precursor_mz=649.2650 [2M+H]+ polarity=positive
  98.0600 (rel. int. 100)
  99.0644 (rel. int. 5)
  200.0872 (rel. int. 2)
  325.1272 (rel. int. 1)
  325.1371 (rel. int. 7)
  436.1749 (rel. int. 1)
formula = C16H18F2N2O3
smiles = CN1C(=O)CCC1C(=O)N1CCOC(c2ccc(F)c(F)c2)C1
instrument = Bruker timsTOF Pro 2
collision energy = 60 eV
ccs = 246.2
